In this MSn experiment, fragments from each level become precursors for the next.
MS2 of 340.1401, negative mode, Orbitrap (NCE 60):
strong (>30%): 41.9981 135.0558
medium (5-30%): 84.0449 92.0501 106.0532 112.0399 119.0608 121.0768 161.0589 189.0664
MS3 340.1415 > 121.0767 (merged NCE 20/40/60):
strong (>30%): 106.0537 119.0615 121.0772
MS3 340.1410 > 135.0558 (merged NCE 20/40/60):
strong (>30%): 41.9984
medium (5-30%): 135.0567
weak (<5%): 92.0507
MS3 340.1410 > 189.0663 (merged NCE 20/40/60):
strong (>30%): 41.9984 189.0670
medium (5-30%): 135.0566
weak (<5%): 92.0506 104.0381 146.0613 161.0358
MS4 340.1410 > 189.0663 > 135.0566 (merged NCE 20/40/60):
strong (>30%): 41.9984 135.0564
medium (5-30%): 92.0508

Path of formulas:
C17H18N5O3- -(C10H9N3O3)-> C7H9N2-
C17H18N5O3- -(C10H11N3O2)-> C7H7N2O-
C17H18N5O3- -(C7H9N3O)-> C10H9N2O2- -(C3H2O)-> C7H7N2O-
ADDUCT: [M-H]-
FORMULA: C17H19N5O3
SMILES: CN1C(=O)CC(C(=O)Nc2cccc(C(N)=O)c2)C1c1ccnn1C
